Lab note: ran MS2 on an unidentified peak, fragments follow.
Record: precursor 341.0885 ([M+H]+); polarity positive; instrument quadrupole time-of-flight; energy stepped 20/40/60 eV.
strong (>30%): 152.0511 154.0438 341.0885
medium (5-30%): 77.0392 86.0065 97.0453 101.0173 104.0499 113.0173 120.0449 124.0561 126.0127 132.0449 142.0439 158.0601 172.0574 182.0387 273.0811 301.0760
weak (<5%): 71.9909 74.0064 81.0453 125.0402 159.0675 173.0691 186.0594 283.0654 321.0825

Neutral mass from [M+H]+: 341.0885 - 1.0073 = 340.0812 Da.
Neutral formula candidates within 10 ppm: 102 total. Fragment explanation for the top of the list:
C11H15F3N4O3S -1.4 ppm, 96%
C14H14F2N4O2S +2.0 ppm, 100%
C12H19F2N2O3PS -2.9 ppm, 97%
C12H16F3N2O4P +3.7 ppm, 95%
Looks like C14H14F2N4O2S is the answer: fragments fit, +2.0 ppm, RDBE 9.
Fragment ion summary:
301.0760 C14H13N4O2S+, loss of F2H2
154.0438 C6H8N3S+, loss of C8H7F2NO2
152.0511 C8H7FNO+, loss of C6H8FN3OS
142.0439 C5H8N3S+, loss of C9H7F2NO2
124.0561 C7H7FN+, loss of C7H8FN3O2S
Fragment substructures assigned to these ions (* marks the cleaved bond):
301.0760 *C(*)Oc1ccccc1N1CCC(Nc2nc(C)ns2)C1=O
154.0438 *CCC(*)Nc1nc(C)ns1
142.0439 *CC(*)Nc1nc(C)ns1
Annotation: Cc1nsc(NC2CCN(c3ccccc3OC(F)F)C2=O)n1, C14H14F2N4O2S
